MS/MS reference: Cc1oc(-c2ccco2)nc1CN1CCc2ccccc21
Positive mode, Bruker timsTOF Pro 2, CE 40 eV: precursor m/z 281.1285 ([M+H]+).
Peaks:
big peaks [above 30% of base peak] at m/z 94.0293 [C5H4NO+]	162.0553 [C9H8NO2+].
mid-size peaks [5-30%] at m/z 69.0341 [C4H5O+].
small peaks [below 5%] at m/z 132.0811 [C9H10N+]	120.0813 [C8H10N+].
CCS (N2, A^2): 168.0
